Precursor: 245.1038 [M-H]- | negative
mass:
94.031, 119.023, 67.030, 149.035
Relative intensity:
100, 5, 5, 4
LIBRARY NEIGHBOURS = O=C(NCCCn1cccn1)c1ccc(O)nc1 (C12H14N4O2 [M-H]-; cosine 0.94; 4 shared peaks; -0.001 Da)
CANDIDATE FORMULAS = C12H22OS2 (-0.5 ppm), C12H14N4O2 (-2.4 ppm), C7H17F3N4S (-6.2 ppm), C9H15FN4O3 (-7.1 ppm); 13 CHNOPSFCl formulas within 10 ppm
FORMULA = C12H14N4O2
PRECURSOR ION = C12H13N4O2-
FRAGMENTS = 149.035 C7H5N2O2-, 94.031 C5H4NO-, 67.030 C3H3N2-
SMILES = O=C(NCCCn1ccnc1)c1ccc(O)nc1
INSTRUMENT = Bruker timsTOF Pro 2
COLLISION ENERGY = 60 eV
CCS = 164.5
